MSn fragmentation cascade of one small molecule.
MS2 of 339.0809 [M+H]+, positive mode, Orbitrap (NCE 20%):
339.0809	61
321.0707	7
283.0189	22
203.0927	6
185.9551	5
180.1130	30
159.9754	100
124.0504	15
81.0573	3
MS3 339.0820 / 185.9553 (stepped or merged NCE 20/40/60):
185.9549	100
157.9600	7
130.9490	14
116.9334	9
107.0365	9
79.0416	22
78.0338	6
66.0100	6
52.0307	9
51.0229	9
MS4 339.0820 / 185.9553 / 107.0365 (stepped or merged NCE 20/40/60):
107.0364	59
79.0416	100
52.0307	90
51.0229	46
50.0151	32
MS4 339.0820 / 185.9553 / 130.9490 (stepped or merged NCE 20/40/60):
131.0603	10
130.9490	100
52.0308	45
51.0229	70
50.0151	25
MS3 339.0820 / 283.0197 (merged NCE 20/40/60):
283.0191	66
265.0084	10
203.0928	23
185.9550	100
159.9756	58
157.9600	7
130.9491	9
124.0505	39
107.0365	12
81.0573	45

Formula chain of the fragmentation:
C14H20BrN4O+, minus C8H15N3 gives C6H5BrNO+, minus Br gives C6H5NO+
C14H20BrN4O+, minus C8H15N3 gives C6H5BrNO+, minus C2HNO gives C4H4Br+
C14H20BrN4O+, minus C4H8 gives C10H12BrN4O+
FORMULA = C14H19BrN4O
SMILES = Brc1cc(C(=O)Nc2cc(C)n(C(C)CC)n2)n(C)c1
NAME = 4-bromo-N-[1-(butan-2-yl)-5-methyl-1H-pyrazol-3-yl]-1-methyl-1H-pyrrole-2-carboxamide
